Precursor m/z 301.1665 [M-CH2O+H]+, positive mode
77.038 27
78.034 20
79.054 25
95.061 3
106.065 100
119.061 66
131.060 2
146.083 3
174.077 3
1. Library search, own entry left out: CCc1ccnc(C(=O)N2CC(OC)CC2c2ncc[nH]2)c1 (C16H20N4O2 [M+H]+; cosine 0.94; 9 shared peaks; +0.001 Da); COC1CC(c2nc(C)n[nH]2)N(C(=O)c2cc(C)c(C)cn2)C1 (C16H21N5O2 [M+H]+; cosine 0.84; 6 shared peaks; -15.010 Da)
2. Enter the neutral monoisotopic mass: 330.1692
3. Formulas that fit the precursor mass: C10H22N10OS (-0.3 ppm), C17H22N4O3 (+1.8 ppm), C13H26F3N2O2P (+4.2 ppm), C11H27ClN4O5 (+8.5 ppm); 40 CHNOPSFCl formulas within 10 ppm
4. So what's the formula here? C17H22N4O3
5. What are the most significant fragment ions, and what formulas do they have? 119.061 C7H7N2+; 106.065 C7H8N+; 78.034 C5H4N+
6. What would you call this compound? 5-[(2S,4R)-2-(4,5-dimethyl-1H-imidazol-2-yl)-4-methoxypyrrolidine-1-carbonyl]-2-methoxypyridine
7. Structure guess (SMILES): COc1ccc(C(=O)N2CC(OC)CC2c2nc(C)c(C)[nH]2)cn1
8. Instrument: Bruker timsTOF Pro 2
9. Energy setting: 60 eV
10. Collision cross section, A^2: 171.8
